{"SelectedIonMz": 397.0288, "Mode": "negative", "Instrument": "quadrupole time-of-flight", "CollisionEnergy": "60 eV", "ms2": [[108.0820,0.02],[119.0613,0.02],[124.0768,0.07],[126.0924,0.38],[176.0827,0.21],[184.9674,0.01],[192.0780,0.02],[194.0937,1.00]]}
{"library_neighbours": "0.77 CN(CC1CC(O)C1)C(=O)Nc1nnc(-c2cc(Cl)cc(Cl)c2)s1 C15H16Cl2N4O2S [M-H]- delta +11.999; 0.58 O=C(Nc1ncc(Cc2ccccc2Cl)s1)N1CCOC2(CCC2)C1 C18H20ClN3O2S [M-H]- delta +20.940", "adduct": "[M-H]-", "candidate_formulas": "C16H16Cl2N4O2S (-2.6 ppm), C14H11FN4O7S (+7.1 ppm), C15H2F4N10 (-9.9 ppm); 252 CHNOPSFCl formulas within 10 ppm", "formula": "C16H16Cl2N4O2S", "smiles": "C1CC(O)C2C1CCN2C(=O)Nc1nnc(-c2cc(Cl)cc(Cl)c2)s1"}
